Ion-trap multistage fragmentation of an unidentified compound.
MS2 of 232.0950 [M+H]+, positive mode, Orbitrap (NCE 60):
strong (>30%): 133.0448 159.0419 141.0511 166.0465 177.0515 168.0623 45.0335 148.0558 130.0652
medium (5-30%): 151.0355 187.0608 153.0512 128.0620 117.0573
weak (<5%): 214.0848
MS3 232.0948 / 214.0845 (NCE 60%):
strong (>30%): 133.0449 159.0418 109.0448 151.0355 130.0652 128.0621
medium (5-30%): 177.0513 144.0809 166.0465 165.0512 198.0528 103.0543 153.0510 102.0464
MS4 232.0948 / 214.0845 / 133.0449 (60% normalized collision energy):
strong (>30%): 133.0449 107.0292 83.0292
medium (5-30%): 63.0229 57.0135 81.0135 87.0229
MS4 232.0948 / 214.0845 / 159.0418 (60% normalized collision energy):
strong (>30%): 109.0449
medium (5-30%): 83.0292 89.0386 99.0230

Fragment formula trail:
C11H13F3NO+, minus H2O gives C11H11F3N+, minus C2H5F2N gives C9H6F+
C11H13F3NO+, minus H2O gives C11H11F3N+, minus C3H5N gives C8H6F3+
Question: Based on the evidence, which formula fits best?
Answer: C11H12F3NO
Question: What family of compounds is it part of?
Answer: Morpholines
Question: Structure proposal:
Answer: FC(F)(F)c1cccc(C2CNCCO2)c1
Question: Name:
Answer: Flumexadol
